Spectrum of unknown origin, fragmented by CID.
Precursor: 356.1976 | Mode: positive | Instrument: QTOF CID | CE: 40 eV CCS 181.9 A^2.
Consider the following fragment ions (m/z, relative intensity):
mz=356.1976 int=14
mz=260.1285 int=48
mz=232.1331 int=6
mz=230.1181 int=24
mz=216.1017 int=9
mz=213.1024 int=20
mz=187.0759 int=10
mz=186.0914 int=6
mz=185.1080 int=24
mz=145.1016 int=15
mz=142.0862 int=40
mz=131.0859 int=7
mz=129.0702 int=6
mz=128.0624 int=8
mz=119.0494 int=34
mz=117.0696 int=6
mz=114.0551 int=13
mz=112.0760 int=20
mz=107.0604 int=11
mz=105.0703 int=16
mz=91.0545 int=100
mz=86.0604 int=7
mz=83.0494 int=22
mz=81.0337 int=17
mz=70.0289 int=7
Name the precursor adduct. [M+H]+
Exact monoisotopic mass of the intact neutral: 355.1896
Parent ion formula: C20H26N3O3+
Key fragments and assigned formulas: 260.1285 C15H18NO3+, 230.1181 C14H16NO2+, 142.0862 C7H12NO2+, 119.0494 C8H7O+, 91.0545 C7H7+
What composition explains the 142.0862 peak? C7H12NO2+
Q: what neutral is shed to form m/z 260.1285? C5H8N2
Fingerprint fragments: 91.0545 = benzyl/tropylium
What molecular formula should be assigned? C20H25N3O3
Q: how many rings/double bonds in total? 10
Predicted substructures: amide, benzene ring, morpholine, pyrazole
SMILES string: Cc1cc(C)n(Cc2ccc(C(=O)N3CCOCC34CCOC4)cc2)n1
